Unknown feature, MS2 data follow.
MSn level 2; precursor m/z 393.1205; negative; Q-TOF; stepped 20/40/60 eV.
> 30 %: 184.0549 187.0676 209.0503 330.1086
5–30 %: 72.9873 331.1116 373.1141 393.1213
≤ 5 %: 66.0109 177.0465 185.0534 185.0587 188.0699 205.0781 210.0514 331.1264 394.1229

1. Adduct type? [M-H]-
2. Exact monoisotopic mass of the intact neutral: 394.1275
3. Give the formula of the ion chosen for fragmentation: C18H19F2N4O2S-
4. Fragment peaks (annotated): 373.1141 C18H18FN4O2S-, 330.1086 C17H17FN3OS-, 209.0503 C8H9N4OS-, 205.0781 C11H10FN2O-, 187.0676 C11H8FN2-, 184.0549 C7H10N3OS-
5. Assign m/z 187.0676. C11H8FN2-
6. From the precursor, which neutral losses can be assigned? FH (hydrogen fluoride) to 373.1141
7. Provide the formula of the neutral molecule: C18H20F2N4O2S
8. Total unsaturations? 10
9. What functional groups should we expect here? urea, benzene ring, aryl fluoride
10. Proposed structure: O=C(Nc1nnc(C2CCOCC2)s1)NC1(c2c(F)cccc2F)CCC1
